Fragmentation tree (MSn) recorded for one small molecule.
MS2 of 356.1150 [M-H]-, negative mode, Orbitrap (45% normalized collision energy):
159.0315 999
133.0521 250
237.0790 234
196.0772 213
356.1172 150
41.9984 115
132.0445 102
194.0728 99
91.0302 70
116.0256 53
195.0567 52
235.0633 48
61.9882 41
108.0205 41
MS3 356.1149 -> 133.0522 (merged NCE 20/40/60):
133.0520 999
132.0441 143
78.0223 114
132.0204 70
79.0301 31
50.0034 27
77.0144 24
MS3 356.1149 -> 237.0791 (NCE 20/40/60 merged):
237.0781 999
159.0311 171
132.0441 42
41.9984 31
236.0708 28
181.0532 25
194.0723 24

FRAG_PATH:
C20H14N5O2- -(C14H9NO2)-> C6H5N4-
C20H14N5O2- -(C7H5NO)-> C13H9N4O-
Formula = C20H15N5O2
Smiles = O=C(Nc1ccccc1)c1cccc(C(=O)Nc2ccc3nncn3c2)c1
